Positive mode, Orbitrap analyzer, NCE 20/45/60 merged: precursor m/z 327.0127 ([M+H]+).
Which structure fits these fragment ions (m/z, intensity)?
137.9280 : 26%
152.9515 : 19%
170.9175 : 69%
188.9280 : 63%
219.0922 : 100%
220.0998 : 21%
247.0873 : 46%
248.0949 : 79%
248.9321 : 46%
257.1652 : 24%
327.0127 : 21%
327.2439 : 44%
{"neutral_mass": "326.0055", "precursor_ion": "C16H12BrN2O+", "fragments": "248.0949 C16H12N2O+, 247.0873 C16H11N2O+, 219.0922 C15H11N2+", "neutral_losses": "Br (a bromine radical) to 248.0949; BrH (hydrogen bromide) to 247.0873", "formula": "C16H11BrN2O", "rdbe": "12", "class": "Organoheterocyclic compounds / Benzazepines", "groups": "lactam, benzene ring, indole, aryl bromide", "smiles": "C1(=O)Cc2c([nH]c3ccc(Br)cc23)-c2ccccc2N1", "name": "kenpaullone"}
